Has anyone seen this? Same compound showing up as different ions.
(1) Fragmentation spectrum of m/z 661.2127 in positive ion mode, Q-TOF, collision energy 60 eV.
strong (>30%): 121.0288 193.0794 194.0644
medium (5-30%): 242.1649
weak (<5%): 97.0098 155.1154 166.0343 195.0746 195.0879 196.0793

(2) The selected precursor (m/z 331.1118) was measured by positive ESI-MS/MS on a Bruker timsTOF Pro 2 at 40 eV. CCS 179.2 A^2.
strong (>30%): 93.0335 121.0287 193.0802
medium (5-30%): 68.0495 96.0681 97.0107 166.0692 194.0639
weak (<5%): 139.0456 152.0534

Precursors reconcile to 330.1027 from 661.2127 as [2M+H]+; 330.1045 from 331.1118 as [M+H]+.
Formula	C17H18N2O3S
Fragments	from the [2M+H]+ precursor, 194.0644 C10H12NOS+, 193.0794 C10H13N2S+, 121.0288 C7H5O2+, 97.0098 C5H5S+
Smiles	CN1C(=O)CCC(NC(=O)c2cccc(O)c2)C1c1cccs1
